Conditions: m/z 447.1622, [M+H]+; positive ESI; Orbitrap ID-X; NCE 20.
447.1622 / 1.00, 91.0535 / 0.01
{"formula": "C25H20F2N4O2", "smiles": "O=C(NCc1ccc(F)cc1F)c1ccc2c(c1)nc1n2CCN(Cc2ccccc2)C1=O", "name": "2-benzyl-N-(2,4-difluorobenzyl)-1-oxo-1,2,3,4-tetrahydropyrazino[1,2-a]benzimidazole-8-carboxamide"}
